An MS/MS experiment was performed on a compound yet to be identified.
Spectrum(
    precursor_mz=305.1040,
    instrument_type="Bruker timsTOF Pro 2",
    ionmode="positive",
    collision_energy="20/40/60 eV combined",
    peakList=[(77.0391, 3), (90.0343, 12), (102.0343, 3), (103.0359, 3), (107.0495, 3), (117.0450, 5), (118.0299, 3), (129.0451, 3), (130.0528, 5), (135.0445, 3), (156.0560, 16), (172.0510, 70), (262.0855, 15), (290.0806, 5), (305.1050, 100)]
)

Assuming [M+H]+, subtracting the adduct gives 305.1040 - 1.0073 = 304.0967 Da for the neutral.
Entry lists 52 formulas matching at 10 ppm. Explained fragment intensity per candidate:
C11H17ClF4N2O +0.6 ppm, 77%
C14H13FN4O3 -1.5 ppm, 85%
C8H14FN8O2P +1.9 ppm, 98%
C17H12N4O2 +2.3 ppm, 96%
C10H9FN10O +7.4 ppm, 91%
Rather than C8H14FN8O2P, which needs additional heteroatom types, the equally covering C17H12N4O2 is selected (+2.3 ppm, RDBE 14).
Explaining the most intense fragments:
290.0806 C16H10N4O2+, loss of a methyl radical (CH3)
130.0528 C8H6N2+, loss of C9H7N2O2
117.0450 C7H5N2+, loss of C10H8N2O2
107.0495 C7H7O+, loss of C10H6N4O
Fragment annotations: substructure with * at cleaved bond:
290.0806 *Oc1cccc(-c2nc(-c3ccc4nccnc4c3)no2)c1
130.0528 *c1ccc2nccnc2c1
107.0495 *c1cccc(OC)c1
Final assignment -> 6-[5-(3-methoxyphenyl)-1,2,4-oxadiazol-3-yl]quinoxaline, C17H12N4O2, COc1cccc(-c2nc(-c3ccc4nccnc4c3)no2)c1
